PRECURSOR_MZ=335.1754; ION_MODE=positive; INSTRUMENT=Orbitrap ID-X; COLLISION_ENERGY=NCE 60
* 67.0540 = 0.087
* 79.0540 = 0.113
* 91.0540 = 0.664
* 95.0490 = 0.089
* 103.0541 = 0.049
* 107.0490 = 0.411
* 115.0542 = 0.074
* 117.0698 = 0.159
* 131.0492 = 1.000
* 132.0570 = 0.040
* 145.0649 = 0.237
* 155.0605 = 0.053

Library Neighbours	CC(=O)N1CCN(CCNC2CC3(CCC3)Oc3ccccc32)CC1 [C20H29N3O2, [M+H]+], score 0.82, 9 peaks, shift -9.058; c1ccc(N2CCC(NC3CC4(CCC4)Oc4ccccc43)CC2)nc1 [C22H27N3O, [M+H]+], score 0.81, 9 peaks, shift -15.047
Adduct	[M+H]+
Neutral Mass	334.1681
Formula	C21H22N2O2
Fragments	145.0649 C10H9O+, 131.0492 C9H7O+, 117.0698 C9H9+, 107.0490 C7H7O+, 95.0490 C6H7O+, 91.0540 C7H7+, 79.0540 C6H7+, 67.0540 C5H7+
Diagnostic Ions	91.0540 = benzyl/tropylium
Rdbe	12
Groups	secondary amine, nitrile, benzene ring
Smiles	N#Cc1ccc(OCCNC2CC3(CCC3)Oc3ccccc32)cc1
